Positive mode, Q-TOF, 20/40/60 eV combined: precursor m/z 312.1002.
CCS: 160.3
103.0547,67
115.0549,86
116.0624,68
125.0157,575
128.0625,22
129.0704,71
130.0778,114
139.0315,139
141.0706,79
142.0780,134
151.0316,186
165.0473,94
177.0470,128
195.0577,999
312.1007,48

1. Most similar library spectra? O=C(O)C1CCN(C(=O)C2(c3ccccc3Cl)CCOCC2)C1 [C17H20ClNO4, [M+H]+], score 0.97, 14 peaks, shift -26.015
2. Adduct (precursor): [M+H]+
3. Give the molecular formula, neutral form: C15H18ClNO4
4. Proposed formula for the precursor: C15H19ClNO4+
5. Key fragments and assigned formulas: 195.0577 C11H12ClO+; 177.0470 C11H10Cl+; 165.0473 C10H10Cl+; 151.0316 C9H8Cl+; 142.0780 C11H10+; 139.0315 C8H8Cl+; 130.0778 C10H10+; 125.0157 C7H6Cl+
6. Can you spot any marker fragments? 125.0157 = chlorobenzyl
7. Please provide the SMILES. CC(NC(=O)C1(c2ccccc2Cl)CCOCC1)C(=O)O
